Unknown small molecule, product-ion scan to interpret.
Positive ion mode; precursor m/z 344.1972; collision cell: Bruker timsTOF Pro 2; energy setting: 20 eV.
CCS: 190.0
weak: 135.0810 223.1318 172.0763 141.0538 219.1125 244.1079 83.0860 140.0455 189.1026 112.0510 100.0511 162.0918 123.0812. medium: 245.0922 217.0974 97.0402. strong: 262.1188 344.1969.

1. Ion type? [M+H]+
2. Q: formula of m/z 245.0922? C13H13N2O3+
3. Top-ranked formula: C19H25N3O3
4. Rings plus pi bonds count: 9
5. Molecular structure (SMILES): c1ccc(OCc2nc(CC(=O)NC3CCCCC3)no2)c(CC)c1
